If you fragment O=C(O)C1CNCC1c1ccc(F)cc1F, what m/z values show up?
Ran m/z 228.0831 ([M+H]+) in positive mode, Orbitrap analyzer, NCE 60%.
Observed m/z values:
DOMINANT [above 30% of base peak]: 153.0510 [C9H7F2+] 133.0447 [C9H6F+] 127.0352 [C7H5F2+] 55.0177 [C3H3O+] | INTERMEDIATE [5-30%]: 181.0459 [C10H7F2O+] 165.0510 [C10H7F2+] 164.0431 [C10H6F2+] 163.0552 [C10H8FO+] 153.0382 [C8H5F2N+] 151.0353 [C9H5F2+] 141.0509 [C8H7F2+] 136.0556 [C8H7FN+] 121.0446 [C8H6F+] 115.0541
